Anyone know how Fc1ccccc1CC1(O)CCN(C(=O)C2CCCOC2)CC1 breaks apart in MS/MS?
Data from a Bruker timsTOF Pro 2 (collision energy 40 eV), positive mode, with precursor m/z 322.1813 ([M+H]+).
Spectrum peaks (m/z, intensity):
# intense
192.1189 / 150.0724
# moderate
85.0660 / 113.0605 / 109.0463 / 163.0931 / 147.0616 / 175.0923
CCS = 175.4
